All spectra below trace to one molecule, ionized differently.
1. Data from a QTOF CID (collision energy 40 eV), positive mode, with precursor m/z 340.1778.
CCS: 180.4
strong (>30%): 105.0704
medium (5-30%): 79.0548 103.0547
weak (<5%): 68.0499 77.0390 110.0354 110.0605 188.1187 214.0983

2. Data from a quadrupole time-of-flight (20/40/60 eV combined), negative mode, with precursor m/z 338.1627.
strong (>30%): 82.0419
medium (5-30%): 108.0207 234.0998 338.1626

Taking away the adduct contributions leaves 339.1705 from 340.1778 as [M+H]+; 339.1700 from 338.1627 as [M-H]-.
formula: C18H21N5O2
fragments: from the [M+H]+ precursor, 105.0704 C8H9+, 103.0547 C8H7+, 79.0548 C6H7+, 77.0390 C6H5+
name: 3-[(3,5-dimethyl-1,2-oxazol-4-yl)methyl]-1-[1-(2-phenylethyl)-1H-pyrazol-5-yl]urea
smiles: c1cnn(CCc2ccccc2)c1NC(=O)NCc1c(C)noc1C
